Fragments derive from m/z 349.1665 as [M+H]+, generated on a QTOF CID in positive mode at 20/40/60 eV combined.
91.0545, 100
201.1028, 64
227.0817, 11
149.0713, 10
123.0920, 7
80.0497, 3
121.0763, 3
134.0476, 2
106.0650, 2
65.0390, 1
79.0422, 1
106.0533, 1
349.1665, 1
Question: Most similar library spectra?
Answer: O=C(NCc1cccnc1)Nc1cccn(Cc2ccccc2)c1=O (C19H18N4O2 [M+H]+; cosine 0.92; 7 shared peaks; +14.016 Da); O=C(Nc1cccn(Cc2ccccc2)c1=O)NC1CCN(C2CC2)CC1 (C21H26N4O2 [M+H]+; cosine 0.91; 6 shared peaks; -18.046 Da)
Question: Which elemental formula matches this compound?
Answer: C20H20N4O2
Question: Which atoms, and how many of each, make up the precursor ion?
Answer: C20H21N4O2+
Question: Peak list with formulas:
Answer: 227.0817 C13H11N2O2+, 201.1028 C12H13N2O+, 149.0713 C8H9N2O+, 123.0920 C7H11N2+, 91.0545 C7H7+
Question: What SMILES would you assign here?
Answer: CC(NC(=O)Nc1cccn(Cc2ccccc2)c1=O)c1ccncc1
Question: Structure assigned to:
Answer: 3-(1-benzyl-2-oxo-1,2-dihydropyridin-3-yl)-1-[1-(pyridin-4-yl)ethyl]urea
